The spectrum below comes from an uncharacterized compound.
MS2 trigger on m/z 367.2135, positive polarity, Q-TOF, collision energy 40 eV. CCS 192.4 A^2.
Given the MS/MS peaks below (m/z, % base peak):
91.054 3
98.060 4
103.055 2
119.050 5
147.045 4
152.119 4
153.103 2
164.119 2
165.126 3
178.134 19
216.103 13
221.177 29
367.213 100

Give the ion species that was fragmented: [M+H]+. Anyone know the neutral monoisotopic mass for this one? 366.2056. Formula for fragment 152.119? C8H14N3+. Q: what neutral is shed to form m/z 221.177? C9H6O2. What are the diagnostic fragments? 91.054 = benzyl/tropylium. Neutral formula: C21H26N4O2. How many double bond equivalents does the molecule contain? 11. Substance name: 4-[4-(2,3-dihydro-1-benzofuran-2-carbonyl)piperazin-1-yl]-6-methyl-2-(propan-2-yl)pyrimidine. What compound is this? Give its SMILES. Cc1cc(N2CCN(C(=O)C3Cc4ccccc4O3)CC2)nc(C(C)C)n1.
